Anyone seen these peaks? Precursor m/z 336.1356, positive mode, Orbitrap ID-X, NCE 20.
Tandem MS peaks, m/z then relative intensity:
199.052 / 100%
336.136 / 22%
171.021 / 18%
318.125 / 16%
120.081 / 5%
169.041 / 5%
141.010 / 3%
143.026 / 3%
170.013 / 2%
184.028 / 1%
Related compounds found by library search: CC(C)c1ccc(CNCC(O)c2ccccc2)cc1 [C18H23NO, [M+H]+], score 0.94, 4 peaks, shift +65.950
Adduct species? [M+H]+
Neutral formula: C18H22ClNO3
Major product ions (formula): 318.125 C18H21ClNO2+; 199.052 C10H12ClO2+; 171.021 C8H8ClO2+; 169.041 C9H10ClO+; 120.081 C8H10N+
Q: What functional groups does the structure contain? alcohol; methoxy; secondary amine; benzene ring; aryl chloride
Which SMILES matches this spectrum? C(C)Oc1c(CNCC(O)c2ccccc2)cc(Cl)cc1OC
